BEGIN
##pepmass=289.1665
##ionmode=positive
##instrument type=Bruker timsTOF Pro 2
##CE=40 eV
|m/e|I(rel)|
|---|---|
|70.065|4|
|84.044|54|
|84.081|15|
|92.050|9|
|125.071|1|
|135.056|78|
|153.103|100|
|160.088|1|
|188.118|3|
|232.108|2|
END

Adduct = [M+H]+
Neutral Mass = 288.1586
Candidate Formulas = C8H20N10S (-0.3 ppm), C7H22ClFN8O (+1.1 ppm), C15H20N4O2 (+2.1 ppm), C13H25N2O3P (-3.7 ppm), C8H17FN10O (+7.4 ppm); 15 CHNOPSFCl formulas within 10 ppm
Formula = C15H20N4O2
Fragments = 153.103 C8H13N2O+, 135.056 C7H7N2O+, 84.044 C4H6NO+
Diagnostic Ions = 70.065 = pyrrolinium (proline/pyrrolidine immonium)
Smiles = N(C(=O)C1CCCN1C(=O)N1CCC1)c1cccc(C)n1
